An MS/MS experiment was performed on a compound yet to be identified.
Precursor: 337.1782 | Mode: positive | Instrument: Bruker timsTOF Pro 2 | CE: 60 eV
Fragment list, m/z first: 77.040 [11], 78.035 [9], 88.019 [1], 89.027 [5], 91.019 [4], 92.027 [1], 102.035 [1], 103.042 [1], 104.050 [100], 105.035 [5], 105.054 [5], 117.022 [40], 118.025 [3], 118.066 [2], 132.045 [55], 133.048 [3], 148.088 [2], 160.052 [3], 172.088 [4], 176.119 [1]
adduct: [M+H]+
formula: C18H20N6O
smiles: n1nn(C)c2ccc(C(=O)Nc3cccnc3N3CCCCC3)cc12
